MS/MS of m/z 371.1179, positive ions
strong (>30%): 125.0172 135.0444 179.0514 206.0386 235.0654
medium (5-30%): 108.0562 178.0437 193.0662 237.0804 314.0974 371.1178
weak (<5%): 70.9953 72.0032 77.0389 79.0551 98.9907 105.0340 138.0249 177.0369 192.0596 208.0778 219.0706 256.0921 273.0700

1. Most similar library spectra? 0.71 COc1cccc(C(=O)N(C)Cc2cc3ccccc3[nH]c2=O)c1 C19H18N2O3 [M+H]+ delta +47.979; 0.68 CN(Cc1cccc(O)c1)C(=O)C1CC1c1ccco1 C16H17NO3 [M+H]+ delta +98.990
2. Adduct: [M+H]+
3. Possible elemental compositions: C14H21ClF2N2O5 (-0.2 ppm), C15H19FN4O4S (-1.3 ppm), C20H19ClF4 (-1.4 ppm), C18H18N4O3S (+1.8 ppm), C14H24ClFN2O4S (-6.2 ppm); 124 CHNOPSFCl formulas within 10 ppm
4. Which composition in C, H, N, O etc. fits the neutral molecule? C18H18N4O3S
5. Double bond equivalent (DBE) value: 12
6. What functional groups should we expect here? amide; benzene ring; pyrazole; thiazole
7. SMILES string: Cc1nc(-c2cnn(C)c2)sc1C(=O)N(C)Cc1ccc2c(c1)OCO2
8. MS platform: Bruker timsTOF Pro 2
9. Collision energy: 40 eV
10. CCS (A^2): 189.3
